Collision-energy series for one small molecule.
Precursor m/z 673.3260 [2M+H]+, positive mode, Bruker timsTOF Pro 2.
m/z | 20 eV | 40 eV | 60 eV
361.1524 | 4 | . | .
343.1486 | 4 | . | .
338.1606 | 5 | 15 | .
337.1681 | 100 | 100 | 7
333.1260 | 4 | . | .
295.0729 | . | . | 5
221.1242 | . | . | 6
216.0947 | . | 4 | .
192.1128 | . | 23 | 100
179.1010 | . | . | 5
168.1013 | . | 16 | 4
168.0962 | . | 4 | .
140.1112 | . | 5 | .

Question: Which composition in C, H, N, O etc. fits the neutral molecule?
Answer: C19H20N4O2
Question: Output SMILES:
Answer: CCn1nc2c(cc1=O)CN(Cc1cc(-c3ccccc3)no1)CC2
